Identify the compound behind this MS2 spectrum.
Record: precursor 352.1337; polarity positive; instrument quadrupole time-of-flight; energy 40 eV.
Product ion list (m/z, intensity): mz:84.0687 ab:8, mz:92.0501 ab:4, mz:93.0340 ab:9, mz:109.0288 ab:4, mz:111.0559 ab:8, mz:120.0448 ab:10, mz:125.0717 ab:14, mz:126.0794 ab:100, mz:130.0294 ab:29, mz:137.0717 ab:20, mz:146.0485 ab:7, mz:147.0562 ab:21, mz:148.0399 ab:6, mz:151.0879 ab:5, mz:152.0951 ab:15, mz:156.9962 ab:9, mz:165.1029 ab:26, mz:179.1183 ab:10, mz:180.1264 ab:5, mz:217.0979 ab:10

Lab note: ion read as [M+H]+, so M = 352.1337 - 1.0073 = 351.1264 Da.
Taking C16H21N3O4S from the 73 candidates at 10 ppm (+3.3 ppm error, RDBE 8).
Given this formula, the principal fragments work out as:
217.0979 C12H13N2O2+, loss of C4H9NO2S
156.9962 C6H5O3S+, loss of C10H17N3O
147.0562 C8H7N2O+, loss of C8H15NO3S
126.0794 C6H10N2O+, loss of C10H12NO3S
125.0717 C6H9N2O+, loss of C10H13NO3S
Parts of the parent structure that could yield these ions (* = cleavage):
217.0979 *c1ccc(OCc2nnc(C(C)C)o2)cc1
156.9962 *Oc1ccc(S(*)(=O)=O)cc1
126.0794 *Cc1nnc(C(C)C)o1
125.0717 *Cc1nnc(C(C)C)o1
The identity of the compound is CC(C)c1nnc(COc2ccc(S(=O)(=O)NCC3CC3)cc2)o1, formula C16H21N3O4S.
